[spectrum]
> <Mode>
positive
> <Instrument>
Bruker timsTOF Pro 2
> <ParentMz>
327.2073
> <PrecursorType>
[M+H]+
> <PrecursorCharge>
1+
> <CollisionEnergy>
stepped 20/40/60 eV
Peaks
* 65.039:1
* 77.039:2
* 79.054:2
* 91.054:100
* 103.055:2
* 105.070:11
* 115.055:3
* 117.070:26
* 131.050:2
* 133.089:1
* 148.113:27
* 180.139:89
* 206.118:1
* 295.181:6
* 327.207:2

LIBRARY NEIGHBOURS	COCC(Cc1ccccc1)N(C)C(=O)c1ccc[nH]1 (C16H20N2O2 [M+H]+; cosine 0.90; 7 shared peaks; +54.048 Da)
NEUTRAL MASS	326.1994
FORMULA	C20H26N2O2
DIAGNOSTIC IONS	91.054 = benzyl/tropylium
SMILES	c1ccc(CNC(=O)N(C)C(COC)Cc2ccccc2)cc1C
NAME	3-(1-methoxy-3-phenylpropan-2-yl)-3-methyl-1-[(3-methylphenyl)methyl]urea
